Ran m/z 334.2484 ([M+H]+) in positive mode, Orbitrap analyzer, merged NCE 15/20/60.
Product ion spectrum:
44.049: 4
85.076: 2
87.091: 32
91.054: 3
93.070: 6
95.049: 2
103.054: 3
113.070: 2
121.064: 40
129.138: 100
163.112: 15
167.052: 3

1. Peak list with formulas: 163.112 C11H15O+, 129.138 C7H17N2+, 121.064 C8H9O+, 93.070 C7H9+, 87.091 C4H11N2+
2. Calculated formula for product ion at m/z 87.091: C4H11N2+
3. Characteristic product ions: 91.054 = benzyl/tropylium
4. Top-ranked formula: C19H31N3O2
5. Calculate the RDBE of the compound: 6
6. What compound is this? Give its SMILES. CC(C)Oc1ccc(C(C)NC(=O)N2CCN(C(C)C)CC2)cc1
